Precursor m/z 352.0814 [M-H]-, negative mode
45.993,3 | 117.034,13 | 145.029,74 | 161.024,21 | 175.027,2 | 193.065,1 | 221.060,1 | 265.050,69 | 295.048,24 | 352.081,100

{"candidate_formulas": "C9H21FNO10P (-0.1 ppm), C11H20Cl2F3N3O2 (+0.6 ppm), C11H22ClF2NO5S (+3.3 ppm), C19H15NO6 (-3.6 ppm); 49 CHNOPSFCl formulas within 5 ppm", "formula": "C19H15NO6", "class": "Coumarins and derivatives / Hydroxycoumarins", "name": "Acenocoumarol", "smiles": "CC(=O)CC(c1ccc([N+](=O)[O-])cc1)c1c(O)c2ccccc2oc1=O", "instrument": "Orbitrap ID-X", "collision_energy": "NCE 20/45/60 merged"}
